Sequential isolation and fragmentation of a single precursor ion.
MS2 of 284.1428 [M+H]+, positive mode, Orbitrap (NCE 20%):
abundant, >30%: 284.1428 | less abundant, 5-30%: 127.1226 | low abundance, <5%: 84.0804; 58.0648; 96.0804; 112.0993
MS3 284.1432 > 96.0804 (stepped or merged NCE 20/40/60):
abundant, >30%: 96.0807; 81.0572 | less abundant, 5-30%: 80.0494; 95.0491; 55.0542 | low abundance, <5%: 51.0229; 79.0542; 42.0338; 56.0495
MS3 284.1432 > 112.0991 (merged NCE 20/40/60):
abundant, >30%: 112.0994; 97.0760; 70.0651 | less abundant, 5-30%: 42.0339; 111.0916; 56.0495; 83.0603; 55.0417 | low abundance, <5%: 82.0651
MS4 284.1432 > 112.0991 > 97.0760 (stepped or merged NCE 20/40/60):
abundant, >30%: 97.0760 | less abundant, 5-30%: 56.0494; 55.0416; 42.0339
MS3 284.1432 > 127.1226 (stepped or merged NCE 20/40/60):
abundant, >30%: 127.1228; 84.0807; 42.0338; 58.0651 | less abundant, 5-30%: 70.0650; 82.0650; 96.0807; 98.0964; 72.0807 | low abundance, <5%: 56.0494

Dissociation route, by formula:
C13H22N3O2S+ -(C7H12N2O2S)-> C6H10N+
C13H22N3O2S+ -(C7H10NO2S)-> C6H12N2+ -(CH3)-> C5H9N2+
C13H22N3O2S+ -(C6H7NO2S)-> C7H15N2+
{"formula": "C13H21N3O2S", "smiles": "CN1CCN(C)C(CNS(=O)(=O)c2ccccc2)C1", "name": "N-[(1,4-dimethylpiperazin-2-yl)methyl]benzenesulfonamide"}
